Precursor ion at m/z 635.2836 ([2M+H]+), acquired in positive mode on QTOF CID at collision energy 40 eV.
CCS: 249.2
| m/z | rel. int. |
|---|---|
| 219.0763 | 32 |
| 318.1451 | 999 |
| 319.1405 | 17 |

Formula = C16H19N3O4
Fragments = 318.1451 C16H20N3O4+, 219.0763 C11H11N2O3+
Smiles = CN1C(=O)COC(C(=O)N2CCOC3CC32)C1c1cccnc1
